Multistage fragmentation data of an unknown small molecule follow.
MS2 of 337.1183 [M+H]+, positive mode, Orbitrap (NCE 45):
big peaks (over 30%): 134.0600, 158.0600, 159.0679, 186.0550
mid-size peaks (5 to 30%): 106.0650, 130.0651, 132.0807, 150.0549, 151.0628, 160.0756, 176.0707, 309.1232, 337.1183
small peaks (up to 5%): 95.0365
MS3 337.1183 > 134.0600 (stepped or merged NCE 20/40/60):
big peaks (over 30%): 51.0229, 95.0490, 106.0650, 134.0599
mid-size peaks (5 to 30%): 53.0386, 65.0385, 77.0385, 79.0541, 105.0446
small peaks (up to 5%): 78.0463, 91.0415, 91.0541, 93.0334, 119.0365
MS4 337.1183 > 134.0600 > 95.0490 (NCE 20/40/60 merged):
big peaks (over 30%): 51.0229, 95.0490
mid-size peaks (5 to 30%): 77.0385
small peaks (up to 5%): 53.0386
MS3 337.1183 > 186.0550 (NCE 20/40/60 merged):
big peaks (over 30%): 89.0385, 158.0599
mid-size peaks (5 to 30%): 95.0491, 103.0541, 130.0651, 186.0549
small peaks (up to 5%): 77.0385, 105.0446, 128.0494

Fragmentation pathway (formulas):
C19H17N2O4+ -(C11H9NO3)-> C8H8NO+ -(C2HN)-> C6H7O+
C19H17N2O4+ -(C8H9NO2)-> C11H8NO2+
Deduce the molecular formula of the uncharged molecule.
C19H16N2O4
Record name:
CeMMEC13
Structure, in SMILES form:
Cn1c(=O)cc(C(=O)Nc2ccc3c(c2)OCCO3)c2ccccc21
